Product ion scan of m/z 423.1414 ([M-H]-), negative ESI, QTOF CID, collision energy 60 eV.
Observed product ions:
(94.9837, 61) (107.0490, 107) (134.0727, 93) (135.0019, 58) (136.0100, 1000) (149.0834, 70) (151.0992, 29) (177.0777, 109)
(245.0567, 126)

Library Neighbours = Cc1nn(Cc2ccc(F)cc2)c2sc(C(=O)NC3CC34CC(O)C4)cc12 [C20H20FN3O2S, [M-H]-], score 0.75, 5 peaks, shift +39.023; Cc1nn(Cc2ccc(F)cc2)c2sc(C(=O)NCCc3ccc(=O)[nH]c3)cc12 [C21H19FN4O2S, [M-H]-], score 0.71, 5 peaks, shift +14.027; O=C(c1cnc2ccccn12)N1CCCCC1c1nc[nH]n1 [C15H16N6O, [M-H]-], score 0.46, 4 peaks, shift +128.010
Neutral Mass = 424.1482
Formula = C21H21FN6OS
Precursor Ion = C21H20FN6OS-
Fragments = 245.0567 C13H10FN2S-, 177.0777 C8H9N4O-, 149.0834 C7H9N4-, 135.0019 C6H3N2S-, 134.0727 C7H8N3-
Groups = amide; benzene ring; piperidine; thiophene; pyrazole; aryl fluoride
Smiles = Cc1nn(Cc2ccc(F)cc2)c2sc(C(=O)N3CCCCC3c3nc[nH]n3)cc12
